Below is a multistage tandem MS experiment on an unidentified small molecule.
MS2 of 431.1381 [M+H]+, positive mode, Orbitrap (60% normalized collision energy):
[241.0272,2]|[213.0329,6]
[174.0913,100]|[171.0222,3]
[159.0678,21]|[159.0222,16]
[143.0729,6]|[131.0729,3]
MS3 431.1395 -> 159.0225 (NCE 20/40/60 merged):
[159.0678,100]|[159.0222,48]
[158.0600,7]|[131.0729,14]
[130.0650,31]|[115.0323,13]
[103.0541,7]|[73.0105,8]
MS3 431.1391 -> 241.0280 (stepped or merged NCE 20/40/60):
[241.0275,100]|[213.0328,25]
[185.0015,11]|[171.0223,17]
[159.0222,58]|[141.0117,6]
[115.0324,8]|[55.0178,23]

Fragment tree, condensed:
C20H23N4O5S+ -(C11H14N2O)-> C9H9N2O4S+
formula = C20H22N4O5S
smiles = COc1ccc2[nH]cc(CCNC(=O)c3sc(NC(=O)CCC(=O)O)nc3C)c2c1
name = EiM08-26631
